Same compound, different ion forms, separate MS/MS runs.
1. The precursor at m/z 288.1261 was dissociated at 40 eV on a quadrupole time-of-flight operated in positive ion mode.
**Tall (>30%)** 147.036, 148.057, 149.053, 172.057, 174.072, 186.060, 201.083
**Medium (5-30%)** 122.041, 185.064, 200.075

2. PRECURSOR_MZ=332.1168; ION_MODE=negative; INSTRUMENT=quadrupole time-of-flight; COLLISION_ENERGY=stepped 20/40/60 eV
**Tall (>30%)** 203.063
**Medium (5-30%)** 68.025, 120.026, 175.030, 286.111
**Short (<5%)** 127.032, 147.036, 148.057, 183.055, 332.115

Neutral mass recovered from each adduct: 287.1188 from 288.1261 as [M+H]+; 287.1186 from 332.1168 as [M+HCOO]-.
Identify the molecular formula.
C14H14FN5O
Assigned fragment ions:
from the [M+H]+ precursor, 201.083 C12H10FN2+, 186.060 C11H7FN2+, 149.053 C8H6FN2+, 148.057 C9H7FN+, 147.036 C8H4FN2+
Known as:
5-fluoro-2-{3-hydroxy-3-[(1H-1,2,3-triazol-1-yl)methyl]pyrrolidin-1-yl}benzonitrile
Canonical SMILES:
N#Cc1cc(F)ccc1N1CCC(O)(Cn2ccnn2)C1
